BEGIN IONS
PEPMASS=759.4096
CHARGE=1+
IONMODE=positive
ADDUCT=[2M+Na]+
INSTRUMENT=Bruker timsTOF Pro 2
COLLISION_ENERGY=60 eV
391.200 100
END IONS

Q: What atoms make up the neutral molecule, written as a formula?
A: C22H28N2O3
